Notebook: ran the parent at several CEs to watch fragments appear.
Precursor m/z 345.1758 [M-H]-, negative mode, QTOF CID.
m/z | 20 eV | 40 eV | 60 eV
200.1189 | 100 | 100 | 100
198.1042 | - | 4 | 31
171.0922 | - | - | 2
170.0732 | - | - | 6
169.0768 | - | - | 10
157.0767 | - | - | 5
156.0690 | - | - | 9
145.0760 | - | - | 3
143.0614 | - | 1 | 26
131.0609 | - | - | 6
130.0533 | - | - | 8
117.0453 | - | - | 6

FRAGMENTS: 200.1189 C12H14N3-, 198.1042 C12H12N3-, 169.0768 C11H9N2-, 143.0614 C9H7N2-
FORMULA: C18H26N4OS
SMILES: CCC(CSC)NC(=O)N1CCC(c2nc3ccccc3[nH]2)CC1
